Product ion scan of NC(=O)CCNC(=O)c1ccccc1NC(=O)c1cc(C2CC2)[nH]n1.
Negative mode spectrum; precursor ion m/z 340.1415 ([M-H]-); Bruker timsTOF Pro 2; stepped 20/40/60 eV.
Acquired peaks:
| m/z | rel. int. |
|---|---|
| 92.050 | 2 |
| 107.061 | 2 |
| 117.046 | 6 |
| 132.057 | 4 |
| 150.067 | 2 |
| 161.036 | 7 |
| 184.052 | 2 |
| 251.094 | 100 |
| 269.104 | 16 |
| 322.131 | 4 |
| 340.141 | 34 |
CCS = 182.7
